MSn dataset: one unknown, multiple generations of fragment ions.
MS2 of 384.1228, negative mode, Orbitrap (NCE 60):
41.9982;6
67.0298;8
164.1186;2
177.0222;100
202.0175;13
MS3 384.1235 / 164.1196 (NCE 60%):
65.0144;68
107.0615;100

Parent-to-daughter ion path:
C19H19ClN5O2-, minus C10H5ClN2O2 gives C9H14N3-
Precursor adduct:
[M-H]-
Composition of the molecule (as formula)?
C19H20ClN5O2
Which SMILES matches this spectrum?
O=C(NC1CC(Cn2ccnc2)CC1O)c1cn[nH]c1-c1ccc(Cl)cc1
